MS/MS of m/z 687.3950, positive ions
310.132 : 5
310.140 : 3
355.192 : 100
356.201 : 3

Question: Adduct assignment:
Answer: [2M+Na]+
Question: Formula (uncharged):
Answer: C18H25FN4O
Question: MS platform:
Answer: Bruker timsTOF Pro 2
Question: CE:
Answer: stepped 20/40/60 eV
